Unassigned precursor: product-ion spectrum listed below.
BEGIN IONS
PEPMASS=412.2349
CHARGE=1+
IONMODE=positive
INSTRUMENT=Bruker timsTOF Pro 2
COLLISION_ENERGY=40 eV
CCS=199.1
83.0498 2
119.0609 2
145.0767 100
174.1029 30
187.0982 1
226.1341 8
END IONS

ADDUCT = [M+H]+
FORMULA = C22H29N5O3
SMILES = c1(C2(OCC)CCN(Cc3cn4c(C)cccc4n3)CC2)nc(C2CCCO2)no1
